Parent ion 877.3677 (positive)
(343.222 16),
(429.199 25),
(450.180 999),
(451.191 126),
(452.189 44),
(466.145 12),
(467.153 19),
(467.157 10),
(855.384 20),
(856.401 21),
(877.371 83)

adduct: [2M+Na]+
neutral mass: 427.1896
formula: C26H25N3O3
instrument: Bruker timsTOF Pro 2
collision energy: 20 eV
ccs: 283.0
